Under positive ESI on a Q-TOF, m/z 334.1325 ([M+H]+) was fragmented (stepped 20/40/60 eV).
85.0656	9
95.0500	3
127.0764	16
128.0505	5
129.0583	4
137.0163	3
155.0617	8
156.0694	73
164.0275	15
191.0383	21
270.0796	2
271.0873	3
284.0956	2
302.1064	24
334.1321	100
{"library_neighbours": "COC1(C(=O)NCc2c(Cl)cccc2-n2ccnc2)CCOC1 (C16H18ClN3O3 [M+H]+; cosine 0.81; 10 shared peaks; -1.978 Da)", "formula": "C17H20ClN3O2", "smiles": "COCCC1(C(=O)NCc2c(Cl)cccc2-n2ccnc2)CC1"}
